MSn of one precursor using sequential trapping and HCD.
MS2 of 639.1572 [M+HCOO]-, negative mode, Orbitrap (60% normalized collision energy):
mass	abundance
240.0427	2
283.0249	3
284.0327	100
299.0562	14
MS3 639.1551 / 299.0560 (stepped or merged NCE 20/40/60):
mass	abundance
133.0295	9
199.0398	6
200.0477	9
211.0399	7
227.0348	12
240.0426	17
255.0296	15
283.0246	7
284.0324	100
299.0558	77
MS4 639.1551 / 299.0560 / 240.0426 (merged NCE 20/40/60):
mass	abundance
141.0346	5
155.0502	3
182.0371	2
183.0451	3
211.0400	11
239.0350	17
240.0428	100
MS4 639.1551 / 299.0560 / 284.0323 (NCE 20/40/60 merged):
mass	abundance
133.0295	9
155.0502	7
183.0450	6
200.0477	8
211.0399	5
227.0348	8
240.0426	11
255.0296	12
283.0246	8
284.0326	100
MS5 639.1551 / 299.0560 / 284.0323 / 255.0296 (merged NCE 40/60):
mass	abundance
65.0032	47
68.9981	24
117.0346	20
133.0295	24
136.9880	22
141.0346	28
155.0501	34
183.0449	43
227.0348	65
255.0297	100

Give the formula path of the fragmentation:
C28H31O17-, minus C12H20O11 gives C16H11O6-, minus C2H3O2 gives C14H8O4-
C28H31O17-, minus C12H20O11 gives C16H11O6-, minus CH3 gives C15H8O6-, minus CHO gives C14H7O5-
Formula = C27H30O15
Class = Isoflavonoids
Smiles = c12c(O)c(OC)c(OC3OC(COC4OCC(O)C(O)C4O)C(O)C(O)C3O)cc1occ(-c1ccc(O)cc1)c2=O
Name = Tectorigenin 7-O-xylosylglucoside
